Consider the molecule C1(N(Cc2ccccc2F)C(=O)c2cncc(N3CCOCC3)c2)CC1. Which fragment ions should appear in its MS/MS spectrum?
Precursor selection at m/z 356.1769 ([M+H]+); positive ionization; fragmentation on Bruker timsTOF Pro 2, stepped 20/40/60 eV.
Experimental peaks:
86.061, 3 (C4H8NO+) / 109.045, 9 (C7H6F+) / 133.076, 4 (C8H9N2+)
135.065, 4 / 163.087, 5 / 164.095, 26 (C9H12N2O+)
191.101, 4 / 193.098, 5 (C10H13N2O2+) / 232.109, 15 (C12H14N3O2+)
356.178, 100 (C20H23FN3O2+)
Ion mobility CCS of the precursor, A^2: 188.6
